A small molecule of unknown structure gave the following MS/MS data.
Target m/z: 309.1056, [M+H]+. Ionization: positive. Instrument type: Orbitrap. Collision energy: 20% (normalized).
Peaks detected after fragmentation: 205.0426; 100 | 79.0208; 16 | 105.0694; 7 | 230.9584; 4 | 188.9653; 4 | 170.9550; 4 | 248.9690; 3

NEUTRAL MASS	308.0983
PRECURSOR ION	C18H17N2OS+
FRAGMENTS	205.0426 C10H9N2OS+; 105.0694 C8H9+
FORMULA	C18H16N2OS
RDBE	12
GROUPS	thioether; benzene ring; pyrimidine
SMILES	c1ccccc1C(C)Sc1nc(=O)cc(-c2ccccc2)[nH]1
